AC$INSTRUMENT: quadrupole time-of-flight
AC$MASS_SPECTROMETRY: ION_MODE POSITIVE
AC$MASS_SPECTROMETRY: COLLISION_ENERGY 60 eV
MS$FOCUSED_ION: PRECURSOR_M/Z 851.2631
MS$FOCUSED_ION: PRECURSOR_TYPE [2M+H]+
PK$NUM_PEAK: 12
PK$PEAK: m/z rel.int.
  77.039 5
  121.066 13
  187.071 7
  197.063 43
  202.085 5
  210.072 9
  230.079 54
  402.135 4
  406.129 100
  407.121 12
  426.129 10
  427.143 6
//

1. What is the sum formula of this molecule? C21H22F3NO3S
2. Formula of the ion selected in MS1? C42H45F6N2O6S2+
3. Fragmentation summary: 230.079 C11H11F3NO+; 210.072 C11H10F2NO+; 197.063 C10H13O2S+
4. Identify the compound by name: N-{1-[4-(ethanesulfonyl)phenyl]ethyl}-1-[4-(trifluoromethyl)phenyl]cyclopropane-1-carboxamide
5. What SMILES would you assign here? CCS(=O)(=O)c1ccc(C(C)NC(=O)C2(c3ccc(C(F)(F)F)cc3)CC2)cc1
